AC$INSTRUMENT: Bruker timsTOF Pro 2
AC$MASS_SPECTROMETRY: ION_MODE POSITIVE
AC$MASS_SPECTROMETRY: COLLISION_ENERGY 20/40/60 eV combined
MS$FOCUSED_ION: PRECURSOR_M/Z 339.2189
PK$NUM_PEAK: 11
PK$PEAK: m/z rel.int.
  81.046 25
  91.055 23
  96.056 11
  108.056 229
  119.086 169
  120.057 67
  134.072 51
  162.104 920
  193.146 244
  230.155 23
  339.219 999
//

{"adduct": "[M+H]+", "formula": "C20H26N4O", "smiles": "Cc1cccc(C)c1CC(=O)N(C)CC1CCCN1c1cccnn1"}
